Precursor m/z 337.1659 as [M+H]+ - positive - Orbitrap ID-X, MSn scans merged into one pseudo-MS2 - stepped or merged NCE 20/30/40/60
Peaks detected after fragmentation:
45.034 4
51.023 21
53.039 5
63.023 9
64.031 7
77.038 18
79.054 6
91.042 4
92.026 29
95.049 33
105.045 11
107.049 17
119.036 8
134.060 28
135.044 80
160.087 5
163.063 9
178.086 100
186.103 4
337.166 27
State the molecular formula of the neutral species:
C19H20N4O2
Do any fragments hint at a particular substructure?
135.044 = methylenedioxybenzyl or methoxybenzoyl, 77.038 = phenyl
Groups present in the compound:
amide, methoxy, benzene ring, pyridine, pyrazole
Candidate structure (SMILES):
COc1ccccc1C(=O)NCCn1nc(-c2cccnc2)cc1C
